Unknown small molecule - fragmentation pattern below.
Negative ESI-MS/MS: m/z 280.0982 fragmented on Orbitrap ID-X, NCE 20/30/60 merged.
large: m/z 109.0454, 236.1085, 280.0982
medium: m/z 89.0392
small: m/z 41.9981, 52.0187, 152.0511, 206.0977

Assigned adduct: [M-H]-. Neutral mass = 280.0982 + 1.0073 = 281.1055 Da.
Against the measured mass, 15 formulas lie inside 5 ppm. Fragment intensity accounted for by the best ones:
C9H17ClFN5O2 0.0 ppm, 95%
C8H17FN5O3P +0.6 ppm, 100%
C14H16FNO4 -3.1 ppm, 100%
Equal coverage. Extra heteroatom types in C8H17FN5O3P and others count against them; C14H16FNO4 stands (-3.1 ppm, RDBE 7).
Here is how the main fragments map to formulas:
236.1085 C13H15FNO2-, loss of carbon dioxide (CO2)
109.0454 C7H6F-, loss of C7H9NO4
89.0392 C7H5-, loss of C7H10FNO4
Q: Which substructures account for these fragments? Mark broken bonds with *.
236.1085 *C1(NC(=O)c2ccc(F)cc2C)CCOCC1
109.0454 *c1ccc(F)cc1C
89.0392 *c1ccc(*)c(C)c1
Candidate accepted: Cc1cc(F)ccc1C(=O)NC1(C(=O)O)CCOCC1, C14H16FNO4.
